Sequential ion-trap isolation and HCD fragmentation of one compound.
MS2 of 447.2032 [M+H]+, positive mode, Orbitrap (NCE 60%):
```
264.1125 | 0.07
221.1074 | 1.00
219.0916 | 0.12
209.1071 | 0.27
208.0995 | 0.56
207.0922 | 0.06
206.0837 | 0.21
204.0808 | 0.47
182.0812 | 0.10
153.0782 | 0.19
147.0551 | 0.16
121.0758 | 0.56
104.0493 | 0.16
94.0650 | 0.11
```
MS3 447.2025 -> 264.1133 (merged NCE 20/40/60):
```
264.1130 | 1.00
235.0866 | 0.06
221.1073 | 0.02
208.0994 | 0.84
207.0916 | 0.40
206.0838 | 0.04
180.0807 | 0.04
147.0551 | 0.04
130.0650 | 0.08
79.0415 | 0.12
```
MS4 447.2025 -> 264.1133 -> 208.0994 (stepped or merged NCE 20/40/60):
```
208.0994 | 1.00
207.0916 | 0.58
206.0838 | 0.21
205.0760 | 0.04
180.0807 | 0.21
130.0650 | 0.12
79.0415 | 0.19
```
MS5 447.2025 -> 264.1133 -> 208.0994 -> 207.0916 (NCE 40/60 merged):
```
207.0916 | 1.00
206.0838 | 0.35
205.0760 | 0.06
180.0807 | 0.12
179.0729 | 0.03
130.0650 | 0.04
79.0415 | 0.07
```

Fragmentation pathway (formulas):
C25H27N4O4+ -(C9H13NO3)-> C16H14N3O+ -(C2H2NO)-> C14H12N2+ -(H)-> C14H11N2+
Which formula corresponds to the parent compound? C25H26N4O4. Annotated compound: 1-[2-(1H-INDOL-3-YL)-2-(PYRIDIN-3-YL)ETHYL]-3-(3,4,5-TRIMETHOXYPHENYL)UREA. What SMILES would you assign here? COc1cc(NC(=O)NCC(c2cccnc2)c2c[nH]c3ccccc23)cc(OC)c1OC.
